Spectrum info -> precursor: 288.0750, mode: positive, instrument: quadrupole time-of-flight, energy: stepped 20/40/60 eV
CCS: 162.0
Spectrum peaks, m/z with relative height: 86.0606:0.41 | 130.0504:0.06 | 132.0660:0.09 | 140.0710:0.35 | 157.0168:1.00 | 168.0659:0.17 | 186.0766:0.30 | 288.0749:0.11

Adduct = [M+H]+
Formula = C11H14ClN3O4
Smiles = O=C(O)C1COCCN1C(=O)CCn1cc(Cl)cn1
Name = 4-[3-(4-chloro-1H-pyrazol-1-yl)propanoyl]morpholine-3-carboxylic acid
